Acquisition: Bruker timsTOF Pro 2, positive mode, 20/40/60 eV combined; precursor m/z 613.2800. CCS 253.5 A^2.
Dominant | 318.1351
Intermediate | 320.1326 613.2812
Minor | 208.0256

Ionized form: [2M+Na]+
State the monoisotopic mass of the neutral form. 295.1451
Provide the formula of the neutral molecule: C15H22ClN3O
